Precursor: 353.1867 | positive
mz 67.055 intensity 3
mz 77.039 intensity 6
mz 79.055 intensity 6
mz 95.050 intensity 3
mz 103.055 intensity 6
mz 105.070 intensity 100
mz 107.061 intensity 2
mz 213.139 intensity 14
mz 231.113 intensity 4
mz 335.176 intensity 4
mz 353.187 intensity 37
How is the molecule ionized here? [M+H]+. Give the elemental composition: C21H24N2O3. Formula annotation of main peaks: 213.139 C14H17N2+; 105.070 C8H9+; 77.039 C6H5+. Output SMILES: Cc1ccccc1CN(Cc1ccccn1)C(=O)C1CCC(C(=O)O)C1. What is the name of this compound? 3-{[(2-methylphenyl)methyl][(pyridin-2-yl)methyl]carbamoyl}cyclopentane-1-carboxylic acid. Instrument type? Bruker timsTOF Pro 2. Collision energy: 20/40/60 eV combined. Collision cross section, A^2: 178.6.
